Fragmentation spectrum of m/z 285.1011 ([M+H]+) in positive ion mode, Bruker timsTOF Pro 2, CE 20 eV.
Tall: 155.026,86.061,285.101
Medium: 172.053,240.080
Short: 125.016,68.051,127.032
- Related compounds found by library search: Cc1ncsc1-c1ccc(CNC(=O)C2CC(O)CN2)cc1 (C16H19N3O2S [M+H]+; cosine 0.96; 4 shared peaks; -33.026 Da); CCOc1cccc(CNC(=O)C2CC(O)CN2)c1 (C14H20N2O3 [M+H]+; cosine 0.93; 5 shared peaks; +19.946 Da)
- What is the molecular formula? C13H17ClN2O3
- Precursor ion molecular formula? C13H18ClN2O3+
- Main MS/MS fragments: 240.080 C12H15ClNO2+; 172.053 C8H11ClNO+; 155.026 C8H8ClO+; 86.061 C4H8NO+
- Which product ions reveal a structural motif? 125.016 = chlorobenzyl
- Structural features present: amide; alcohol; methoxy; secondary amine; benzene ring; pyrrolidine; aryl chloride
- Structure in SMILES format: COc1ccc(Cl)cc1CNC(=O)C1CC(O)CN1
